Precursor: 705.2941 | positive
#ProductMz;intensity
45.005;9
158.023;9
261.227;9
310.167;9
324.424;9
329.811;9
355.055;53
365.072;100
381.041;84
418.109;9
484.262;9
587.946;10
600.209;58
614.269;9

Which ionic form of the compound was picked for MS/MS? [2M+Na]+
Assigned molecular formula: C19H20FN3O2
Elemental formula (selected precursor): C38H40F2N6NaO4+
Enter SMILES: CNC(=O)c1ccc(C(=O)N2CCC(C)C2c2cccc(F)c2)cn1
Name: 5-[2-(3-fluorophenyl)-3-methylpyrrolidine-1-carbonyl]-N-methylpyridine-2-carboxamide
Instrument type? Bruker timsTOF Pro 2
Collision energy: 20 eV
Collision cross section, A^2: 248.9
